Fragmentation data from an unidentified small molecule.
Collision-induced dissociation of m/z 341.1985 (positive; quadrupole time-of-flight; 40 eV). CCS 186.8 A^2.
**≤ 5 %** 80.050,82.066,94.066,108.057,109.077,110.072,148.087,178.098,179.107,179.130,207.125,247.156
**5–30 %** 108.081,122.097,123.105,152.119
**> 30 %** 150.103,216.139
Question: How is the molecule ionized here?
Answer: [M+H]+
Question: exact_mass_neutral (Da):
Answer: 340.1899
Question: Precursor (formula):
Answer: C19H25N4O2+
Question: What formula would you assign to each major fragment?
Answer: 216.139 C14H18NO+, 150.103 C8H12N3+, 123.105 C8H13N+, 122.097 C8H12N+, 108.081 C7H10N+
Question: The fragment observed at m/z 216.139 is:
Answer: C14H18NO+
Question: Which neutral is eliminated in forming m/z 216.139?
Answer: C5H7N3O
Question: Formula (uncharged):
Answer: C19H24N4O2
Question: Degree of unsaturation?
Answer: 10
Question: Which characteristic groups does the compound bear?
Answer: lactam; tertiary amine; benzene ring; pyrrolidine; pyrazole
Question: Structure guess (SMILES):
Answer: Cn1cc(N2CCCC(N3CCC(Oc4ccccc4)C3)C2=O)cn1
